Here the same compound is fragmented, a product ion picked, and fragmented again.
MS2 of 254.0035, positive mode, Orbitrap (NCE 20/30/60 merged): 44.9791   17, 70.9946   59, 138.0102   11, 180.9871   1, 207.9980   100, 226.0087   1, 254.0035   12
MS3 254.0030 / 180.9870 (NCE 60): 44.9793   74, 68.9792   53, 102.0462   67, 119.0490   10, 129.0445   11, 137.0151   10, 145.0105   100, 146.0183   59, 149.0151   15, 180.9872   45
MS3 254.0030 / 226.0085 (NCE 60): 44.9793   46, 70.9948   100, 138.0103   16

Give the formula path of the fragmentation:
C11H9ClNO2S+, minus CO gives C10H9ClNOS+
ADDUCT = [M+H]+
FORMULA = C11H8ClNO2S
SMILES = O=C(O)Cc1csc(-c2ccccc2Cl)n1
